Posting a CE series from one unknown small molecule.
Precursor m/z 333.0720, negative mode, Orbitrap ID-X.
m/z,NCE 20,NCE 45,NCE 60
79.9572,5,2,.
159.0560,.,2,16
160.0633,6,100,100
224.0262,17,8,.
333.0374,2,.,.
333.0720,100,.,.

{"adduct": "[M-H]-", "fragments": "224.0262 C9H8N2O3S-, 159.0560 C9H7N2O-", "formula": "C16H15FN2O3S", "smiles": "CN1C(=O)Cc2cc(NS(=O)(=O)Cc3ccc(F)cc3)ccc21"}
